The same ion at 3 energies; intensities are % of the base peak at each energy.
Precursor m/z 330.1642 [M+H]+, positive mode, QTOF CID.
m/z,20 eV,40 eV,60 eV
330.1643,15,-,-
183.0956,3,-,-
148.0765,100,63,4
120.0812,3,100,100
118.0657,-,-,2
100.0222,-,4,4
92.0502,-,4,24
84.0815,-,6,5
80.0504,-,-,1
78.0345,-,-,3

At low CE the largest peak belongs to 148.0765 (C9H10NO+); by high CE, 120.0812 (C8H10N+) is largest.
FRAGMENTS: 148.0765 C9H10NO+; 120.0812 C8H10N+; 92.0502 C6H6N+
FORMULA: C18H23N3OS
SMILES: Cc1csc(C2CCCCN2C(=O)CCCc2ccccn2)n1
